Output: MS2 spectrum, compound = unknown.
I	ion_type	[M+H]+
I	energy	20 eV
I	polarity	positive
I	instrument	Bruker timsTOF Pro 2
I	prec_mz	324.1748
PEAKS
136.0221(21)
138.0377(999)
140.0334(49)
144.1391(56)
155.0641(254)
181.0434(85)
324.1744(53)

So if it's [M+H]+, the molecule itself is 324.1748 - 1.0073 = 323.1675 Da.
My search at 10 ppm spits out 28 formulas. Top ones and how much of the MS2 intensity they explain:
C16H25N3O2S +2.4 ppm, 97%
C9H22FN9OS +7.2 ppm, 89%
C11H23F2N7S -8.8 ppm, 86%
C14H24F3N3S +10.0 ppm, 86%
Best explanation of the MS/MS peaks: C16H25N3O2S (+2.4 ppm, RDBE 6).
Peak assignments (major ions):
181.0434 C8H9N2OS+, loss of C8H17NO
155.0641 C7H11N2S+, loss of C9H15NO2
144.1391 C8H18NO+, loss of C8H8N2OS
138.0377 C7H8NS+, loss of C9H18N2O2
It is 1-[cyclopropyl(1,3-thiazol-2-yl)methyl]-3-{[2-(propan-2-yl)oxolan-3-yl]methyl}urea, C16H25N3O2S; SMILES string CC(C)C1OCCC1CNC(=O)NC(c1nccs1)C1CC1.
